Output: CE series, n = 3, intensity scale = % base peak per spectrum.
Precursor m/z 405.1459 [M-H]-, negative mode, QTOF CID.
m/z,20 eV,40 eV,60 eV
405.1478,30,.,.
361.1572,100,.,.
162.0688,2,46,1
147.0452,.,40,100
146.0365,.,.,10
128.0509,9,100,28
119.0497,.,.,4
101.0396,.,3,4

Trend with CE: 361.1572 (C22H21N2O3-) dominant early, 147.0452 (C9H7O2-) dominant late.
Which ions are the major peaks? 361.1572 C22H21N2O3-, 162.0688 C10H10O2-, 147.0452 C9H7O2-, 146.0365 C9H6O2-, 128.0509 C9H6N-
Determine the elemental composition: C23H22N2O5
Suggested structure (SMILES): COc1cc2c(cc1OC)C(CC(=O)O)N(C(=O)c1cncc3ccccc13)CC2
